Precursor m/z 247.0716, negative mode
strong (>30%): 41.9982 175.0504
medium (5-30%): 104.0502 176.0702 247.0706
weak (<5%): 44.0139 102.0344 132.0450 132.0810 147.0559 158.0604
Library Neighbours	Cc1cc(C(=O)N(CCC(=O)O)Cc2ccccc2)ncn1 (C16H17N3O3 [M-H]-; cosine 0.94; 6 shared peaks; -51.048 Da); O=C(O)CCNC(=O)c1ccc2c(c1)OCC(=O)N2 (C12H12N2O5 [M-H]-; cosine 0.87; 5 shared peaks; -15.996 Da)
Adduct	[M-H]-
Formula	C12H12N2O4
Precursor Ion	C12H11N2O4-
Diagnostic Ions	41.9982 = cyanate
Class	Organoheterocyclic compounds > Azolidines > Imidazolidines
Groups	carboxylic acid, imide, urea, benzene ring
Smiles	O=C(O)CCC1(c2ccccc2)NC(=O)NC1=O
Instrument	Orbitrap ID-X, MSn scans merged into one pseudo-MS2
Collision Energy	merged NCE 15/20/40/60
